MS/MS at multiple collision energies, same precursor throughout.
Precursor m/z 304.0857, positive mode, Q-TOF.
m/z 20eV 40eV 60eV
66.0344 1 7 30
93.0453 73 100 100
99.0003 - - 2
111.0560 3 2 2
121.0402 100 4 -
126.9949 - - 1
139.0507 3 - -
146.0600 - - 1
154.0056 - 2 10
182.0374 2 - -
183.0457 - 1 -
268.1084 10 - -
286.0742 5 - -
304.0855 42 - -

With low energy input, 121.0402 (C6H5N2O+) is the prominent product ion; with high energy input, 93.0453 (C5H5N2+) is.
State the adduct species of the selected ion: [M+H]+. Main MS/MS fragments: 154.0056 C7H5ClNO+; 121.0402 C6H5N2O+; 93.0453 C5H5N2+; 66.0344 C4H4N+. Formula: C15H14ClN3O2. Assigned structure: Clc1cccc2c1OC(C)CN2C(=O)c1cnc(C)cn1. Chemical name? 8-chloro-2-methyl-4-(5-methylpyrazine-2-carbonyl)-3,4-dihydro-2H-1,4-benzoxazine.
